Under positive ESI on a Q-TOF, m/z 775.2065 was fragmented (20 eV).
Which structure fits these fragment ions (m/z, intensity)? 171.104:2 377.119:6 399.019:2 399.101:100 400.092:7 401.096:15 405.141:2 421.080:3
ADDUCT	[2M+Na]+
NEUTRAL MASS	376.1093
FORMULA	C18H20N2O5S
PRECURSOR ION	C36H40N4NaO10S2+
SMILES	CCOc1ccc(-c2nc(CC(=O)N3CCOC(C(=O)O)C3)cs2)cc1
